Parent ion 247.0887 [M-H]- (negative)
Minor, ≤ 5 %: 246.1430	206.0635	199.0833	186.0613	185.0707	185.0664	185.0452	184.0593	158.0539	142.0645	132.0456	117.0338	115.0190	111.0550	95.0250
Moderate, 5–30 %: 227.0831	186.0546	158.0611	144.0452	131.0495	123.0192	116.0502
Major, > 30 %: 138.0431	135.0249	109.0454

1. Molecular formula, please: C13H13FN2O2
2. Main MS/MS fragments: 227.0831 C13H11N2O2-; 138.0431 C6H6N2O2-; 135.0249 C8H4FO-; 123.0192 C5H3N2O2-; 117.0338 C8H5O-; 116.0502 C8H6N-; 115.0190 C8H3O-; 109.0454 C7H6F-
3. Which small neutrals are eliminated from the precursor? FH (hydrogen fluoride) to 227.0831
4. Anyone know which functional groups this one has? amide; benzene ring; aryl fluoride
5. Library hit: N-(3,5-dimethyl-1,2-oxazol-4-yl)-2-(2-fluorophenyl)acetamide
6. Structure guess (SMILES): Cc1noc(C)c1NC(=O)Cc1ccccc1F
7. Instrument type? Bruker timsTOF Pro 2
8. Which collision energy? 20/40/60 eV combined
9. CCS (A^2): 177.8
